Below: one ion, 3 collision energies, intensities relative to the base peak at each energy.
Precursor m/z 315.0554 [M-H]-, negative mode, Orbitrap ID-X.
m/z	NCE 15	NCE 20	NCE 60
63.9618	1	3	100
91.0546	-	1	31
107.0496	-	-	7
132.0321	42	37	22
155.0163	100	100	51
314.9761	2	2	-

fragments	63.9618 O2S-
formula	C14H12N4O3S
smiles	Cc1ccc(S(=O)(=O)Nn2nnc3ccccc3c2=O)cc1
